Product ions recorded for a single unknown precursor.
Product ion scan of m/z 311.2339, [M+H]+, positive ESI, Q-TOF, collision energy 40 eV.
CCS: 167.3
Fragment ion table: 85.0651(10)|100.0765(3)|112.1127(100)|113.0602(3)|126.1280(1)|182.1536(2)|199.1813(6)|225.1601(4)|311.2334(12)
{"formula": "C17H30N2O3", "smiles": "C1CCC(C(=O)N2CCC(CCN3CCOCC3)CC2)CO1"}
